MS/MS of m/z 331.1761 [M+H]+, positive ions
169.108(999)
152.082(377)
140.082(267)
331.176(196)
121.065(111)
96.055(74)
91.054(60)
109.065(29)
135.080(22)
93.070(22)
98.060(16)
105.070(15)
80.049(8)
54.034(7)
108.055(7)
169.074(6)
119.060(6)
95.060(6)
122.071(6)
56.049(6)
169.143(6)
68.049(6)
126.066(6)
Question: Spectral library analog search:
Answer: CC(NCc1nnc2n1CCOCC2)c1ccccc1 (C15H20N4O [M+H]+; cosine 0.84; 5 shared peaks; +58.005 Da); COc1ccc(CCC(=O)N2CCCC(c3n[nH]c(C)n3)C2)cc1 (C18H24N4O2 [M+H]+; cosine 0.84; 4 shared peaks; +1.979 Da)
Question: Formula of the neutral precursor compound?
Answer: C17H22N4O3
Question: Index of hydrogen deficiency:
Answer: 9
Question: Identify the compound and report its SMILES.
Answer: COc1ccccc1CCC(=O)NCc1nnc2n1CCOCC2
Question: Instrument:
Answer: Orbitrap ID-X
Question: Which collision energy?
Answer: stepped or merged NCE 20/30/60
